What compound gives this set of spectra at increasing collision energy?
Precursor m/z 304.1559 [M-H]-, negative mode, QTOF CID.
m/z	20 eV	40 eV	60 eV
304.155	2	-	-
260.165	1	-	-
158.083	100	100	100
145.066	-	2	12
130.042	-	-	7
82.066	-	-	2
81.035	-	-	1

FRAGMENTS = 158.083 C7H12NO3-, 145.066 C10H9O-
FORMULA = C17H23NO4
SMILES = Cc1ccc(C)c(CC(=O)N(CC(=O)O)C2CCOCC2)c1
